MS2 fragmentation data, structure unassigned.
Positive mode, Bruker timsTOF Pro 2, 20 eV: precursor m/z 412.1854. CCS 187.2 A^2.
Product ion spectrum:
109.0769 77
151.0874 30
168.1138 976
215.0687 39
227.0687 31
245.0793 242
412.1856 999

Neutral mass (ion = [M+H]+): 412.1854 - 1.0073 = 411.1781 Da.
Formula: C20H24F3N3O3, +2.8 ppm, RDBE 9 (one of 114 candidates at 10 ppm).
Annotated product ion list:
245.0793 C12H12F3O2+, loss of C8H13N3O
227.0687 C12H10F3O+, loss of C8H15N3O2
215.0687 C11H10F3O+, loss of C9H15N3O2
Putative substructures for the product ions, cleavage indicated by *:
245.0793 *C1(c2cccc(OC(F)(F)F)c2)CCOCC1
These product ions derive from Cc1c(CCC(=O)NC2(c3cccc(OC(F)(F)F)c3)CCOCC2)cnn1C, molecular formula C20H24F3N3O3.
